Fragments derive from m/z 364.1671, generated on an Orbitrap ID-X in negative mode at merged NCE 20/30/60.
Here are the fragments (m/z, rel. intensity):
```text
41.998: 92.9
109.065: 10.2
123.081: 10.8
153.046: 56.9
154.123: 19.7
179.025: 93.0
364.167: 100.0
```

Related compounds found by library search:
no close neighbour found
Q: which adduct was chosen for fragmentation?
[M-H]-
What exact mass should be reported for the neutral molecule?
365.1751
Top-ranked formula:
C18H24FN3O4
Ring/double-bond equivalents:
8
Top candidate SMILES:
NC(=O)c1cc(NC(=O)N2CCOCC2C2CCCCC2O)ccc1F
